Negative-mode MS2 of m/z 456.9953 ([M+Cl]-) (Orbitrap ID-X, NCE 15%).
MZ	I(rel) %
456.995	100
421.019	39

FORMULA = C19H16Cl2N2O3S
FRAGMENTS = 421.019 C19H15Cl2N2O3S-
SMILES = O=C(NCCCNC(=O)c1cccs1)c1ccc(-c2ccc(Cl)c(Cl)c2)o1
